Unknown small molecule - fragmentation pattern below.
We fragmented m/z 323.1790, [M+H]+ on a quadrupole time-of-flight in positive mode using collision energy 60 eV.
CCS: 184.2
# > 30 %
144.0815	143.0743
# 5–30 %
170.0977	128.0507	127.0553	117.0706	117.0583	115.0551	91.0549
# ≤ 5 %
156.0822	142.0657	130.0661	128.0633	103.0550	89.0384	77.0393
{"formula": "C17H26N2O2S", "smiles": "CCCC(CCC)S(=O)(=O)NCCc1c[nH]c2ccccc12"}
